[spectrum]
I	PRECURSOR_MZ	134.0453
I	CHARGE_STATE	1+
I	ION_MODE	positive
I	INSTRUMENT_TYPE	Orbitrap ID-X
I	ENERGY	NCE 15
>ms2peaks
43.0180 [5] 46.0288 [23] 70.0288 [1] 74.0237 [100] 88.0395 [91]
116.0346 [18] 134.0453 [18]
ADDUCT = [M+H]+
CANDIDATE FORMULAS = C4H7NO4 (+3.9 ppm)
FORMULA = C4H7NO4
FRAGMENTS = 88.0395 C3H6NO2+; 74.0237 C2H4NO2+; 46.0288 CH4NO+
CLASS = Carboxylic acids and derivatives / Amino acids, peptides, and analogues
GROUPS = carboxylic acid; primary amine
NAME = L-aspartic acid
SMILES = NC(CC(=O)O)C(=O)O
